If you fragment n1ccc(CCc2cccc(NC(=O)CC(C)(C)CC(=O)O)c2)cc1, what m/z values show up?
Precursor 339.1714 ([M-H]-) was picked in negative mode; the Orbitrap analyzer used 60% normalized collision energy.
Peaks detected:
strong (>30%): 197.1075 [C13H13N2-] 203.1306 [C13H17NO-] 295.1807 [C19H23N2O-]
medium (5-30%): 97.0653 [C6H9O-] 118.0656 [C8H8N-] 92.0500 [C6H6N-] 132.0448 [C8H6NO-] 105.0578 [C7H7N-]
